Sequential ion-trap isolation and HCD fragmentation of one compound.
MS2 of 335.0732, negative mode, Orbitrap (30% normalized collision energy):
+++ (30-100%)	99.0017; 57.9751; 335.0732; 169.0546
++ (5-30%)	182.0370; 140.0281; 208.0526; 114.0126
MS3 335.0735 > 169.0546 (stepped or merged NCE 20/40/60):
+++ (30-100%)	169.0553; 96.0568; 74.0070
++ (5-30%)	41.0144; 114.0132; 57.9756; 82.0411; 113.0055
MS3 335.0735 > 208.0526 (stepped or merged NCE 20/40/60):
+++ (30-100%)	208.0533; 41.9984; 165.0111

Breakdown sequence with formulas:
C15H16ClN4OS- -(C4H5N3S)-> C11H11ClNO-
Adduct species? [M-H]-
From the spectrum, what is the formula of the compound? C15H17ClN4OS
Proposed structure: Cc1nnc(N2CC(NC(=O)CCc3cccc(Cl)c3)C2)s1
